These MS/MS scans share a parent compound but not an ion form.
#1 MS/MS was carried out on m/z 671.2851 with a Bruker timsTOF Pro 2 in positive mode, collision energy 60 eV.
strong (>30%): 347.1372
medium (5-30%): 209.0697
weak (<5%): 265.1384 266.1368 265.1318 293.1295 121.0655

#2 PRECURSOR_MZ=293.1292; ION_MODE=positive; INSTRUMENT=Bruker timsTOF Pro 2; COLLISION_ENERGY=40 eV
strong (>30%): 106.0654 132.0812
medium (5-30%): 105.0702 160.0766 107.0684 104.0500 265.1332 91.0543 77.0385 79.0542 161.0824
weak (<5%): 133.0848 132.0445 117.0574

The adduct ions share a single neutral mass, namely 324.1479 from 671.2851 as [2M+Na]+, 324.1481 from 293.1292 as [M+H-CH3OH]+.
formula: C19H20N2O3
fragments: from the [2M+Na]+ precursor, 347.1372 C19H20N2NaO3+; 209.0697 C11H10N2NaO+
smiles: COC(C(=O)NC1CCN(c2ccccc2)C1=O)c1ccccc1
name: 2-methoxy-N-(2-oxo-1-phenylpyrrolidin-3-yl)-2-phenylacetamide
